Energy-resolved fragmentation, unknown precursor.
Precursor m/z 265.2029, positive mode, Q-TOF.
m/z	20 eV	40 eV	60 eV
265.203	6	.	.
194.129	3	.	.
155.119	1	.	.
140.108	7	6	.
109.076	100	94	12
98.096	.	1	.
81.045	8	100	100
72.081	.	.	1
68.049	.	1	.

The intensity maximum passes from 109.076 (C6H9N2+) at low energy to 81.045 (C4H5N2+) at high energy.
adduct	[M+H]+
fragments	109.076 C6H9N2+, 81.045 C4H5N2+
formula	C14H24N4O
smiles	CCn1nccc1CN1CCN(C(C)=O)CC1(C)C
name	1-{4-[(1-ethyl-1H-pyrazol-5-yl)methyl]-3,3-dimethylpiperazin-1-yl}ethan-1-one
